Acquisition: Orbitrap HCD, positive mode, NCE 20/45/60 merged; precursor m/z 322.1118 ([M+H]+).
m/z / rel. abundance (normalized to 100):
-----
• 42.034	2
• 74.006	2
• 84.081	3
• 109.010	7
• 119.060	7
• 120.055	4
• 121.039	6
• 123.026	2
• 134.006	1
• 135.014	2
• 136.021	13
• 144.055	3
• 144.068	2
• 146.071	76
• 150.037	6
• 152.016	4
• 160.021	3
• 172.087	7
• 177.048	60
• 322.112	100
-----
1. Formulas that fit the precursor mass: C17H15N5S (-0.9 ppm), C13H18ClF2N3O2 (-3.2 ppm), C16H19NO4S (+3.3 ppm), C11H17ClF5N3 (+4.4 ppm), C14H16FN5OS (-4.5 ppm); 24 CHNOPSFCl formulas within 5 ppm
2. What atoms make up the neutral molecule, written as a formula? C17H15N5S
3. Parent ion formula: C17H16N5S+
4. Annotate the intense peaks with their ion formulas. 177.048 C9H9N2S+; 172.087 C10H10N3+; 146.071 C8H8N3+; 136.021 C7H6NS+; 119.060 C7H7N2+
5. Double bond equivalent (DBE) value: 13
6. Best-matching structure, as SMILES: N#Cc1cccc(N2CCN(c3nsc4ccccc34)CC2)n1
7. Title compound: 6-[4-(1,2-benzothiazol-3-yl)piperazin-1-yl]pyridine-2-carbonitrile
